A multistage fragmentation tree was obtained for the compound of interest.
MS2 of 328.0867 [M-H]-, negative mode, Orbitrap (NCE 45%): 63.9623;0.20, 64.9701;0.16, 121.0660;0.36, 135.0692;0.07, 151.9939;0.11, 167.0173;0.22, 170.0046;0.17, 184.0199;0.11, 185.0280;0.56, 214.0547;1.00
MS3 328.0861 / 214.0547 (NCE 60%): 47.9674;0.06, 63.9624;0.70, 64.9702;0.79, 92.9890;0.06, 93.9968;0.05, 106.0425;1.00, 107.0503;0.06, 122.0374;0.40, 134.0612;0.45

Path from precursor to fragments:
C14H18NO6S-, minus C5H6O3 gives C9H12NO3S-
{"formula": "C14H19NO6S", "smiles": "COc1ccc(S(=O)(=O)N(C)C2CCOC2)c(CC(=O)O)c1"}
